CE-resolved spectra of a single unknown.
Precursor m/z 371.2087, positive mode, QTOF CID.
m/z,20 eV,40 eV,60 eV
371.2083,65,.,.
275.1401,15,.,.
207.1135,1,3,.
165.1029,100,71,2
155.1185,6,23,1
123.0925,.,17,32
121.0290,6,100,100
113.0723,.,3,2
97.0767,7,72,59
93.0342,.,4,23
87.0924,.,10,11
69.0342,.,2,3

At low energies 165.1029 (C9H13N2O+) dominates the spectrum; 121.0290 (C7H5O2+) does so at high energies.
Q: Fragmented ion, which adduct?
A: [M+H]+
Q: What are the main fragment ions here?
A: 275.1401 C15H19N2O3+, 165.1029 C9H13N2O+, 155.1185 C8H15N2O+, 123.0925 C7H11N2+, 121.0290 C7H5O2+, 97.0767 C5H9N2+, 93.0342 C6H5O+, 87.0924 C4H11N2+
Q: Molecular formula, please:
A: C20H26N4O3
Q: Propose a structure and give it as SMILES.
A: Cc1cc(C)n(C(C)CC(=O)N2CCN(C(=O)c3ccc(O)cc3)CC2)n1
